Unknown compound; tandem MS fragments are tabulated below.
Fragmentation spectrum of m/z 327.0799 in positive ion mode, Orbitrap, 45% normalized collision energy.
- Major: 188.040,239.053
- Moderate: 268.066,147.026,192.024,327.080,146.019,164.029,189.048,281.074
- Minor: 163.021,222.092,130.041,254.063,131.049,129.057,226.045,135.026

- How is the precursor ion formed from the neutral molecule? [M+H]+
- Give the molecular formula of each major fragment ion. 281.074 C16H13N2OS+; 268.066 C15H12N2OS+; 189.048 C10H9N2S+; 188.040 C10H8N2S+
- Which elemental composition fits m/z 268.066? C15H12N2OS+
- Elemental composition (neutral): C17H14N2O3S
- Rings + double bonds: 12
- Tentative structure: Nc1nc(-c2ccc(Oc3ccccc3)cc2)c(CC(=O)O)s1
